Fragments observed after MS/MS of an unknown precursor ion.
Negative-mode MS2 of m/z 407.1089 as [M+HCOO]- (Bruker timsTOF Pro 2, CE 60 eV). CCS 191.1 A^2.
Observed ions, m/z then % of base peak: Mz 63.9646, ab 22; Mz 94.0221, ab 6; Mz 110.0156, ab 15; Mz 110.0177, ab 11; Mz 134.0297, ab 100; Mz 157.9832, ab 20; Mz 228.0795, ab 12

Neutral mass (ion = [M+HCOO]-): 407.1089 - 44.9982 = 362.1107 Da.
Formula: C18H19FN2O3S, +1.8 ppm, RDBE 10 (one of 118 candidates at 10 ppm).
Key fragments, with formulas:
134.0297 C4H8NO2S-, loss of C15H12FNO3
94.0221 C6H3F-, loss of C13H17N2O5S
ID: O=S(=O)(c1cc(C(=O)NCc2ccccc2)ccc1F)N1CCCC1  FORMULA: C18H19FN2O3S
